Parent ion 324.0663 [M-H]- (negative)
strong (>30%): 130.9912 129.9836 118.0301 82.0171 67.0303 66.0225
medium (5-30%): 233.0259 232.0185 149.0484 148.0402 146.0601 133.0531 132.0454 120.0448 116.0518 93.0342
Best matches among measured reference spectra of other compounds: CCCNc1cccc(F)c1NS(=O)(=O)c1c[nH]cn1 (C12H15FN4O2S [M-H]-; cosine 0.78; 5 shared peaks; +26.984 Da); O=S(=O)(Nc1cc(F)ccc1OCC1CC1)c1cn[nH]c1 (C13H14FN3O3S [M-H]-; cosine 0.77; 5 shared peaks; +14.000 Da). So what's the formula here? C13H15N3O5S. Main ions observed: 130.9912 C3H3N2O2S-, 118.0301 C7H4NO-, 66.0225 C3H2N2-. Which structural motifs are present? carboxylic acid; methoxy; aniline nitrogen; sulfonamide; benzene ring; pyrazole. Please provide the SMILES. COc1ccc(CCC(=O)O)cc1NS(=O)(=O)c1cn[nH]c1. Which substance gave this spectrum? 3-[4-methoxy-3-(1H-pyrazole-4-sulfonamido)phenyl]propanoic acid. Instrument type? Bruker timsTOF Pro 2. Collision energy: 60 eV. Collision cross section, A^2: 163.8.
